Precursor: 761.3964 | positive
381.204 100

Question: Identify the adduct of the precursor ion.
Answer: [2M+H]+
Question: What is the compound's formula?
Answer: C20H24N6O2
Question: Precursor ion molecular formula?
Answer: C40H49N12O4+
Question: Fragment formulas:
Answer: 381.204 C20H25N6O2+
Question: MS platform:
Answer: Bruker timsTOF Pro 2
Question: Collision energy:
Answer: 20 eV
Question: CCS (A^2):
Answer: 265.5
